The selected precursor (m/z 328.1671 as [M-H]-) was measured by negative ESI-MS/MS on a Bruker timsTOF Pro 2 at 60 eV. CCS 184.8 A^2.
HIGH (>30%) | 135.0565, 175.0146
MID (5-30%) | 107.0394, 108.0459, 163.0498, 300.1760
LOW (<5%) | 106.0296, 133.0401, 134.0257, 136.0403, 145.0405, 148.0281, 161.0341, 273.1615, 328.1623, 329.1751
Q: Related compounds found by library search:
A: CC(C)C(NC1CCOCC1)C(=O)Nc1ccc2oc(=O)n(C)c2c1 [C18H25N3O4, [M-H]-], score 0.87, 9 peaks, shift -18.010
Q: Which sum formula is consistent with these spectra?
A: C18H23N3O3
Q: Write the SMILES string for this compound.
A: Cn1c(=O)oc2ccc(NC(=O)C3CC4CCCC(C3)C4N)cc21
